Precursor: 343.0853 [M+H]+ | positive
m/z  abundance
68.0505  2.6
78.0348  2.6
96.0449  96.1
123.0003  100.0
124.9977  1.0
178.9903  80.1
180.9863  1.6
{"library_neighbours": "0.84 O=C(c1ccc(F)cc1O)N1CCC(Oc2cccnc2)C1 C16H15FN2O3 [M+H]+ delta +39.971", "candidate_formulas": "C8H15F5N4O3S (-1.4 ppm), C15H22Cl2F2S (-2.1 ppm), C18H15ClN2O3 (+2.6 ppm), C24H10N2O (-3.8 ppm), C22H15O2P (-8.6 ppm); 105 CHNOPSFCl formulas within 10 ppm", "formula": "C18H15ClN2O3", "fragments": "178.9903 C9H4ClO2+; 123.0003 C7H4Cl+; 96.0449 C5H6NO+", "smiles": "c1ccc(OC2CCN(C(=O)c3cc4cc(Cl)ccc4o3)C2)cn1", "instrument": "Bruker timsTOF Pro 2", "collision_energy": "60 eV", "ccs": "185.9"}
